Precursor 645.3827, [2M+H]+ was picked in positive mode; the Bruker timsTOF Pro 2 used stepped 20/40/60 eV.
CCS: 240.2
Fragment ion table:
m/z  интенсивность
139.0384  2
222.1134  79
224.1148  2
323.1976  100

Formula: C17H26N2O4
Precursor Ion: C34H53N4O8+
Rdbe: 6
Smiles: COc1coc(CN2CCCCC2C(=O)NC(C)(C)C)cc1=O
